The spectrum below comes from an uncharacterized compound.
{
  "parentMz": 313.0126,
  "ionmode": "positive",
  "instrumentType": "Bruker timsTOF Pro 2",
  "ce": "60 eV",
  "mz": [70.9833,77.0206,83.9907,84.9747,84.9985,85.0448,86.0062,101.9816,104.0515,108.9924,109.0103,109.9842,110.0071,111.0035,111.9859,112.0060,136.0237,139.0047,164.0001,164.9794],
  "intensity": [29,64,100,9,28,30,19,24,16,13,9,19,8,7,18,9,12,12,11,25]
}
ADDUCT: [M+H]+
NEUTRAL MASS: 312.0050
PRECURSOR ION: C9H11F2N2O4S2+
FORMULA: C9H10F2N2O4S2
SMILES: O=C(O)c1ncsc1S(=O)(=O)NCCC1CC1(F)F
